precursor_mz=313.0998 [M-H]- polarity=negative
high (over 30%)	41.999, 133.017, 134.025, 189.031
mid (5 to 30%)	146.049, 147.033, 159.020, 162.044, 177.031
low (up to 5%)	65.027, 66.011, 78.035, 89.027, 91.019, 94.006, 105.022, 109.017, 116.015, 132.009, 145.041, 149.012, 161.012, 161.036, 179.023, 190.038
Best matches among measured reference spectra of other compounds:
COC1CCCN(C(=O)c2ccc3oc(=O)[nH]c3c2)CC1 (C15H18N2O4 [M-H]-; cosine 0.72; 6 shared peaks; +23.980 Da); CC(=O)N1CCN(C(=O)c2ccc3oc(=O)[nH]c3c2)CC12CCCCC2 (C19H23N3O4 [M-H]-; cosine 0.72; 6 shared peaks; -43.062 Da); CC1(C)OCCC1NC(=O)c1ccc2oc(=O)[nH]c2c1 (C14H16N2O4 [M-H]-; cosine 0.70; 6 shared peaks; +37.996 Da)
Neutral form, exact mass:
314.1067
Possible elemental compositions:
C17H15FN2O3 (+1.3 ppm), C14H20Cl2N4 (+1.8 ppm), C9H19FN4O5S (+3.4 ppm); 27 CHNOPSFCl formulas within 5 ppm
Write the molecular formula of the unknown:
C17H15FN2O3
Annotated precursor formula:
C17H14FN2O3-
Interpreted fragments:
189.031 C9H5N2O3-, 177.031 C8H5N2O3-, 134.025 C7H4NO2-, 133.017 C7H3NO2-, 41.999 CNO-
Contained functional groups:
amide; benzene ring; aryl fluoride
Molecular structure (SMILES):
CC(CNC(=O)c1cccc2[nH]c(=O)oc12)c1cccc(F)c1
MS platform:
Orbitrap ID-X
Collision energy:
NCE 60%
